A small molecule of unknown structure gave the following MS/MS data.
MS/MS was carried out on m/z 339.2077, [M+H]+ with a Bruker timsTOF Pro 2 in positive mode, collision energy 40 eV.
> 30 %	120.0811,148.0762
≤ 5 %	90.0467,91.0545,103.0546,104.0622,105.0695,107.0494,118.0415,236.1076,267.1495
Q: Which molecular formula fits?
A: C21H26N2O2
Q: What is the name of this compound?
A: 4-[(5,5-dimethyl-2-phenylmorpholin-4-yl)methyl]-N-methylbenzamide
Q: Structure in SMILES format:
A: CNC(=O)c1ccc(CN2CC(c3ccccc3)OCC2(C)C)cc1
